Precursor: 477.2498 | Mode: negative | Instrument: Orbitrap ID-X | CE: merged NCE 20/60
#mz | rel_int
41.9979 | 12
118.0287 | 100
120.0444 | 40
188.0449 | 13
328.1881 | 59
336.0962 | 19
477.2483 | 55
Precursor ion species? [M-H]-. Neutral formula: C27H34N4O4. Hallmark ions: 41.9979 = cyanate. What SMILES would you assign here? N(CCCN1CCCCC1CC)C(=O)c1ccc2c(=O)n(Cc3ccc(OC)cc3)c(=O)[nH]c2c1.
